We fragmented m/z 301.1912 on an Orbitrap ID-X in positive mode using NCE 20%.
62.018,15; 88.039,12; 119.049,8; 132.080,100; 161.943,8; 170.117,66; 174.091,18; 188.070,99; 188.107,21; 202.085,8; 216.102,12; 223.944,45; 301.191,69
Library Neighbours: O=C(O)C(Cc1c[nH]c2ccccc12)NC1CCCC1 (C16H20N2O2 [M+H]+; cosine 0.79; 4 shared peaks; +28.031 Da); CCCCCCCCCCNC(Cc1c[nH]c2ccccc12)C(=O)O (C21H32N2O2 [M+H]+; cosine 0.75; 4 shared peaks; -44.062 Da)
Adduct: [M+H]+
Formula: C18H24N2O2
Fragments: 188.070 C11H10NO2+; 170.117 C9H16NO2+; 132.080 C9H10N+
Smiles: O=C(O)C(Cc1c[nH]c2ccccc12)NCC1CCCCC1
Name: N-(cyclohexylmethyl)tryptophan
